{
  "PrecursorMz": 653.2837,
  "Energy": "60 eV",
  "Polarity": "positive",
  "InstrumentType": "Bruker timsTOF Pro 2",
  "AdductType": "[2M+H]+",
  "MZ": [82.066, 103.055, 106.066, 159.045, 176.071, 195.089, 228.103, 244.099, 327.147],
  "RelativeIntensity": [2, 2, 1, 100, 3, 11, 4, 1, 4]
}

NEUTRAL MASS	326.1379
FORMULA	C17H18N4O3
RDBE	11
SMILES	Cc1c(C(=O)N2CCC(O)(Cn3ccnn3)C2)oc2ccccc12
